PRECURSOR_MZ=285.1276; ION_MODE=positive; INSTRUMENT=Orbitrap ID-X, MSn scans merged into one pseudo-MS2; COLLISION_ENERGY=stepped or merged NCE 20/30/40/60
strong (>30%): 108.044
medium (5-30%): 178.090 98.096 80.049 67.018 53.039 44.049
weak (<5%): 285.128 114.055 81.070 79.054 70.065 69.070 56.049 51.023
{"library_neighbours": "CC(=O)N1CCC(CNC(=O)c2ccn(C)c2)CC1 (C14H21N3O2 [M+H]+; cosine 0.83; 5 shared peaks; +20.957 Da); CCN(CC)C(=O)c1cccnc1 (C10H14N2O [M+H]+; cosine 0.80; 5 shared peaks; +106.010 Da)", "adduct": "[M+H]+", "candidate_formulas": "C13H18ClFN4 (-0.3 ppm), C13H20N2O3S (+3.0 ppm), C9H19F2N4O2P (-3.7 ppm), C11H22F2N2S2 (+3.8 ppm); 14 CHNOPSFCl formulas within 5 ppm", "formula": "C13H20N2O3S", "fragments": "178.090 C7H16NO2S+, 108.044 C6H6NO+, 53.039 C4H5+", "smiles": "Cc1[nH]ccc1C(=O)N1CCCC(S(C)(=O)=O)CC1"}
